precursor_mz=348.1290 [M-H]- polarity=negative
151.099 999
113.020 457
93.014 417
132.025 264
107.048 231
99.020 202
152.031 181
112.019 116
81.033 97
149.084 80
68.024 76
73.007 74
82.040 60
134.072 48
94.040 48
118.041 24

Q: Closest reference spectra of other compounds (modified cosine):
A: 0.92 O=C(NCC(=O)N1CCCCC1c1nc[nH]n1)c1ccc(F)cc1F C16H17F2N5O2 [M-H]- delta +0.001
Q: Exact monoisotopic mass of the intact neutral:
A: 349.1350
Q: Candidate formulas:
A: C16H17F2N5O2 (+3.6 ppm), C13H21F2N5O2S (-6.1 ppm), C12H26Cl2FN3O3 (+7.9 ppm); 62 CHNOPSFCl formulas within 10 ppm
Q: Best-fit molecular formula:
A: C16H17F2N5O2
Q: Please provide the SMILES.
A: O=C(NCC(=O)N1CCCCC1c1nc[nH]n1)c1cc(F)cc(F)c1
Q: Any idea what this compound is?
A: 3,5-difluoro-N-{2-oxo-2-[2-(1H-1,2,4-triazol-3-yl)piperidin-1-yl]ethyl}benzamide
Q: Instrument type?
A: Bruker timsTOF Pro 2
Q: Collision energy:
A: 60 eV
Q: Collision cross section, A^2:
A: 176.9
